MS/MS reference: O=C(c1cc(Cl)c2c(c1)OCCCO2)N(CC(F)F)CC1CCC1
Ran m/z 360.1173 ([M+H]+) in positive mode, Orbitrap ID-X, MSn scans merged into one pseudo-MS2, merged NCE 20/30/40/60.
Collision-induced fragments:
big peaks [> 30 %]: [65.0385 [C5H5+],88.0191 [C3H3FNO+],98.9995 [C5H4Cl+],157.0050 [C7H6ClO2+],185.0364 [C9H10ClO2+],211.0157 [C10H8ClO3+],292.0549 [C12H13ClF2NO3+],360.1172 [C17H21ClF2NO3+]]
mid-size peaks [5–30 %]: [53.0021 [C3HO+],69.0697 [C5H9+],108.0254 [C3H4F2NO+],126.9944 [C6H4ClO+],129.0100 [C6H6ClO+],142.9893 [C6H4ClO2+],170.9843 [C7H4ClO3+],182.9844 [C8H4ClO3+]]
